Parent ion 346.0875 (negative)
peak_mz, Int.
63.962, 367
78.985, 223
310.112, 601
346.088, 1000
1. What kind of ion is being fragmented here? [M+Cl]-
2. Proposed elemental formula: C15H21NO4S
3. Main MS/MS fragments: 310.112 C15H20NO4S-, 78.985 CH3O2S-, 63.962 O2S-
4. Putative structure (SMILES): CCCCOc1ccc(C(=O)NC2CCS(=O)(=O)C2)cc1
5. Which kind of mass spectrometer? Orbitrap ID-X
6. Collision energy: stepped or merged NCE 15/20/60
